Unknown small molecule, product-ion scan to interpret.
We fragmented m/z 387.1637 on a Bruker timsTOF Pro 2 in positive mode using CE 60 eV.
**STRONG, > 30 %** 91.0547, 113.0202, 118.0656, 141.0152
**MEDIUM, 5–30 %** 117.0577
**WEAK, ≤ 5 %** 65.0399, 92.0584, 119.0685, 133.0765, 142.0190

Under [M+H]+, neutral M equals 387.1637 - 1.0073 = 386.1564 Da.
10 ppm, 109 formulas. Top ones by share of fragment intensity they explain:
C17H21F3N4O3 -0.4 ppm, 100%
C15H26N6O2S2 +1.4 ppm, 100%
C20H20F2N4O2 +2.6 ppm, 100%
C12H19FN10O4 -2.7 ppm, 100%
Explained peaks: C20H20F2N4O2 ties C17H21F3N4O3. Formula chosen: C20H20F2N4O2 (+2.6 ppm, RDBE 12).
How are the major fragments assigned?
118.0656 C8H8N+, loss of C12H13F2N3O2
113.0202 C6H3F2+, loss of C14H18N4O2
91.0547 C7H7+, loss of C13H14F2N4O2; benzyl/tropylium
Putative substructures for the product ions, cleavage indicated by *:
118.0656 *CNc1ccccc1C*
113.0202 *c1ccc(F)cc1F
91.0547 *Cc1ccccc1*
Pretty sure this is Fc1ccc(-c2nc(CNc3ccccc3CN3CCOCC3)no2)c(F)c1 - formula checks out as C20H20F2N4O2.
